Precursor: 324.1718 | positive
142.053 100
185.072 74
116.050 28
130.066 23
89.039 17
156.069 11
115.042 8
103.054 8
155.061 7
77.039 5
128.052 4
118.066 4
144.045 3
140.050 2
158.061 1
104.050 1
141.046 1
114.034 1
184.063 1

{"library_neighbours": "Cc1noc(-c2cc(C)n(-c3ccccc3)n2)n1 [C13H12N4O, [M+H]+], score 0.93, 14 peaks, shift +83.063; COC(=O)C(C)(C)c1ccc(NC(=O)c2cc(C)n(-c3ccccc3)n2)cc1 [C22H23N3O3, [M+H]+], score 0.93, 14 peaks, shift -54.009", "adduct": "[M+H]+", "candidate_formulas": "C14H24F3N3S (+0.7 ppm), C19H21N3O2 (+3.5 ppm), C11H26ClN7S (-4.2 ppm), C14H22ClN7 (+6.2 ppm), C14H21F4N3O (+7.6 ppm); 27 CHNOPSFCl formulas within 10 ppm", "formula": "C19H21N3O2", "smiles": "Cc1cc(=O)c(C(=O)N2CC3C(C2)C3(C)C)nn1-c1ccccc1", "instrument": "Bruker timsTOF Pro 2", "collision_energy": "60 eV"}
